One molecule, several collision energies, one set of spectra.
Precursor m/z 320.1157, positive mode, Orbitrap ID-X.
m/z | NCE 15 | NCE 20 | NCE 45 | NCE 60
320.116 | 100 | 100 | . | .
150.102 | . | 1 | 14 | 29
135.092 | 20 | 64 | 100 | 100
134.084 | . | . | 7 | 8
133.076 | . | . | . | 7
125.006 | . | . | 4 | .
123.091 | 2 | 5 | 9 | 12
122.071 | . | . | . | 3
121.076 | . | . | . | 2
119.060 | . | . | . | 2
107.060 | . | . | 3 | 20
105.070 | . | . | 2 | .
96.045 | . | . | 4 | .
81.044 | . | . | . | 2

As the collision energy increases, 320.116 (C16H19ClN3O2+) gives way to 135.092 (C8H11N2+) as the dominant ion.
adduct	[M+H]+
formula	C16H18ClN3O2
smiles	c1(Cl)ccc(OCC(=O)NCc2cnn3c2CCCC3)cc1
